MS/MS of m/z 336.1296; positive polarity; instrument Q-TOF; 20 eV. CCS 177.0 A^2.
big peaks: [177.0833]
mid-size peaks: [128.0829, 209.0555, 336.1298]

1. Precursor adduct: [M+H]+
2. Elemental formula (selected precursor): C15H19FN5OS+
3. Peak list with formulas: 209.0555 C10H10FN2S+; 177.0833 C10H10FN2+; 128.0829 C5H10N3O+
4. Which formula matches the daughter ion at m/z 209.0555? C10H10FN2S+
5. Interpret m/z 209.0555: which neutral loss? C5H9N3O
6. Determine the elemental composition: C15H18FN5OS
7. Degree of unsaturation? 9
8. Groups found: methoxy, thioether, benzene ring, imidazole, aryl fluoride
9. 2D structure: CCn1c(CSc2nncn2CCOC)nc2cc(F)ccc21
